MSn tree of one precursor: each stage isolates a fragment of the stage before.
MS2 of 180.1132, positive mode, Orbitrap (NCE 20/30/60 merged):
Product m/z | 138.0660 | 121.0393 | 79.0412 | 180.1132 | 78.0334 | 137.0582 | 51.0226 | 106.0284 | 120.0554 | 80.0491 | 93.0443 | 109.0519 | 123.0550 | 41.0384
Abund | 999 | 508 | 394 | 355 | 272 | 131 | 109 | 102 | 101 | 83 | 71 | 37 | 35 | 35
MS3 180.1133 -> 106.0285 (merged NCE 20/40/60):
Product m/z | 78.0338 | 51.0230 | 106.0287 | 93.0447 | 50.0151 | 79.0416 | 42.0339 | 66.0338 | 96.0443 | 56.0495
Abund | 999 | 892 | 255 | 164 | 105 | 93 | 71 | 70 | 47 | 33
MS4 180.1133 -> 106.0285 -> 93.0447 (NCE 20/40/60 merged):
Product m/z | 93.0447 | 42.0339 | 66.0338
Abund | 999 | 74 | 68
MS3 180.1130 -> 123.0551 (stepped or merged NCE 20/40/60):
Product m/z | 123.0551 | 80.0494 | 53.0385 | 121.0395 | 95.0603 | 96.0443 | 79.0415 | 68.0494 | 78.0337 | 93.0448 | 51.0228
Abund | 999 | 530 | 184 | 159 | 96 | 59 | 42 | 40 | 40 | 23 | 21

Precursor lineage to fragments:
C9H14N3O+ -(C3H10N2)-> C6H4NO+
C9H14N3O+ -(C3H7N)-> C6H7N2O+
Q: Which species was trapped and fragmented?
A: [M+H]+
Q: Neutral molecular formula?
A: C9H13N3O
Q: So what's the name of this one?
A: iproniazid
Q: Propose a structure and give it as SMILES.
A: c1cnccc1C(=O)NNC(C)C
